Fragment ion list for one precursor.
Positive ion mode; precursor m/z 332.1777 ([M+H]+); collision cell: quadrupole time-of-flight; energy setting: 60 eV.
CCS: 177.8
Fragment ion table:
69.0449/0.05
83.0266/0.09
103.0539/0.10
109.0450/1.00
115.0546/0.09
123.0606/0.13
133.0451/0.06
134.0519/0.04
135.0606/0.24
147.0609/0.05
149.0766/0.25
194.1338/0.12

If [M+H]+ is correct, the neutral compound is 332.1777 - 1.0073 = 331.1704 Da.
formula_candidates=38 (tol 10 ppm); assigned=C18H22FN3O2; error=+2.5 ppm; rdbe=9
Product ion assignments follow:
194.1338 C12H17FN+, loss of C6H6N2O2
149.0766 C10H10F+, loss of C8H13N3O2
135.0606 C9H8F+, loss of C9H15N3O2
123.0606 C8H8F+, loss of C10H15N3O2
115.0546 C9H7+, loss of C9H16FN3O2
109.0450 C7H6F+, loss of C11H17N3O2; fluorobenzyl
103.0539 C8H7+, loss of C10H16FN3O2
Structure: Cc1noc(CCC(=O)N2CCCC(c3ccc(F)cc3)CC2)n1 (C18H22FN3O2).
